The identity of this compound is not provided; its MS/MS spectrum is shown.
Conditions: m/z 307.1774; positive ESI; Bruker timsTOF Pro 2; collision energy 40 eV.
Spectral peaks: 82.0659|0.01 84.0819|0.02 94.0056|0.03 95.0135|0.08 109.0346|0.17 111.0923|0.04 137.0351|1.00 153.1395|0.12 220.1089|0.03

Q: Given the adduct [M+H]+, what is the neutral mass? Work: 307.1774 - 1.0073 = 306.1701 Da.
The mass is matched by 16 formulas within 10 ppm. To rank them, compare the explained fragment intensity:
C15H22N4O3 +3.0 ppm, 88%
C10H23ClN8O +5.8 ppm, 88%
C10H20F2N8O -8.8 ppm, 24%
Tied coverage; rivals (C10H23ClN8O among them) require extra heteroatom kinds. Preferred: C15H22N4O3, +3.0 ppm, RDBE 7.
Observed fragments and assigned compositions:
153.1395 C9H17N2+, loss of C6H6N2O3
137.0351 C6H5N2O2+, loss of C9H18N2O
111.0923 C6H11N2+, loss of C9H12N2O3
Substructures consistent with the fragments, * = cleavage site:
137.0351 *C(=O)c1ccc(=O)n(C)n1
Hence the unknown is CCCNC(=O)C1CCCN(C(=O)c2ccc(=O)n(C)n2)C1, corresponding to C15H22N4O3.
